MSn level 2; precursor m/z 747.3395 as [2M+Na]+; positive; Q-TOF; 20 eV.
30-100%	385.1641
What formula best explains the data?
C21H22N4O2
